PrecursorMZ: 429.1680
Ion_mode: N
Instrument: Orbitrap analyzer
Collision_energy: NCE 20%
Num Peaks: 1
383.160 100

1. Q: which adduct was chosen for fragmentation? [M+HCOO]-
2. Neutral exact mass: 384.1699
3. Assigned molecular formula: C22H20N6O
4. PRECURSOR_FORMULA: C23H21N6O3-
5. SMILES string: Cc1nc(Nc2ccc(NC(=O)Cc3ccccc3)cc2)cc(-n2ccnc2)n1
